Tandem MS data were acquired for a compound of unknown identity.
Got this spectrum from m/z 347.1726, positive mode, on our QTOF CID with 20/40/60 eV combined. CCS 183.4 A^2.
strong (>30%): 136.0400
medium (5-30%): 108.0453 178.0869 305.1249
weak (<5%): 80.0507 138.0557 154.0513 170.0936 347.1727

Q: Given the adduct [M+H]+, what is the neutral mass? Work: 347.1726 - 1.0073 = 346.1653 Da.
Mass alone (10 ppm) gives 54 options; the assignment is C17H22N4O4, error +3.5 ppm, RDBE 9.
The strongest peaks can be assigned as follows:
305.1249 C14H17N4O4+, loss of propene (C3H6)
178.0869 C10H12NO2+, loss of C7H11N3O2
170.0936 C7H12N3O2+, loss of C10H11NO2
136.0400 C7H6NO2+, loss of C10H17N3O2
108.0453 C6H6NO+, loss of C11H17N3O3
80.0507 C5H6N+, loss of C12H17N3O4
Interpreted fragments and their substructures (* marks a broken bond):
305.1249 *Oc1nc(C)ccc1C(=O)N1CCCC2(C1)NC(=O)NC2=O
178.0869 *C(=O)c1ccc(C)nc1OCCC
170.0936 *N1CCCC2(C1)NC(=O)NC2=O
136.0400 *Oc1nc(C)ccc1C(*)=O
All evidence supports C17H22N4O4 with the connectivity CCCOc1nc(C)ccc1C(=O)N1CCCC2(C1)NC(=O)NC2=O.
